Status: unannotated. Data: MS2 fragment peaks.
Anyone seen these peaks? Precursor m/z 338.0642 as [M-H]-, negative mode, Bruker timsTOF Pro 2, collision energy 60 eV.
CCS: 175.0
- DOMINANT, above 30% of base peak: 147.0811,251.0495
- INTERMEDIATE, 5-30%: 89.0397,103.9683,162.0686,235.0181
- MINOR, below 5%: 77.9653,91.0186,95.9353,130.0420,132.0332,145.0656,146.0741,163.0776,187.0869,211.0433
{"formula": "C14H17N3O3S2", "smiles": "CCc1nnc(NS(=O)(=O)c2cccc3c2OC(C)(C)C3)s1"}
